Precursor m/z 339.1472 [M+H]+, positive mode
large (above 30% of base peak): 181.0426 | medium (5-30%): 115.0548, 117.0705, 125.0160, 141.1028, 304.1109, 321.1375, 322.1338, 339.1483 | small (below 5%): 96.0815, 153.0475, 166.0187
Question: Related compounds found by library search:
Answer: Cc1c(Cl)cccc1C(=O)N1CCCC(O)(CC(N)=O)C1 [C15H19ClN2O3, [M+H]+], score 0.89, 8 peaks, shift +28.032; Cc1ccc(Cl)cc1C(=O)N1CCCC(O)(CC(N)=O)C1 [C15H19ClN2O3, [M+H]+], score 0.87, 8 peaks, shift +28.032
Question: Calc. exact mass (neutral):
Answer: 338.1397
Question: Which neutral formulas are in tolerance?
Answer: C17H23ClN2O3 (+0.6 ppm), C15H19FN4O4 (+2.6 ppm), C18H26O2S2 (+7.4 ppm), C13H19ClN8O (+8.5 ppm), C14H27ClN2O3S (-9.4 ppm); 53 CHNOPSFCl formulas within 10 ppm
Question: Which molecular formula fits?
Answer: C17H23ClN2O3
Question: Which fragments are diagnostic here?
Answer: 125.0160 = chlorobenzyl
Question: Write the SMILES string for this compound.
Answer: C1CCN(C(=O)c2ccc(C(C)C)c(Cl)c2)CC1(O)CC(N)=O
Question: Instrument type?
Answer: Bruker timsTOF Pro 2
Question: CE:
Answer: 20/40/60 eV combined
Question: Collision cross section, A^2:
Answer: 182.9
